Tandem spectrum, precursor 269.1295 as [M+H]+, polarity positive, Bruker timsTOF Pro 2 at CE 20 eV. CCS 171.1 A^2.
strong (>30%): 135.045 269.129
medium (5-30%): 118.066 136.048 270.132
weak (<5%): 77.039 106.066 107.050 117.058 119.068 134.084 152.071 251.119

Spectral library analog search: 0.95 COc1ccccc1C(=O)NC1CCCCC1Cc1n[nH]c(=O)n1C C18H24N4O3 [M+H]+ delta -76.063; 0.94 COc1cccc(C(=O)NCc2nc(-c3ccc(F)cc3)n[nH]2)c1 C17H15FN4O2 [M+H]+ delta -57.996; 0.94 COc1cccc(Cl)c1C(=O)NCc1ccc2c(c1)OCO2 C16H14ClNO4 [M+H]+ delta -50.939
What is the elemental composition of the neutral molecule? C16H16N2O2
Fragmentation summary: 135.045 C8H7O2+; 118.066 C8H8N+; 107.050 C7H7O+; 106.066 C7H8N+
Any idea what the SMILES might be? COc1cccc(C(=O)NC2CC2c2cccnc2)c1
Known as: 3-methoxy-N-[(1S,2R)-2-(pyridin-3-yl)cyclopropyl]benzamide
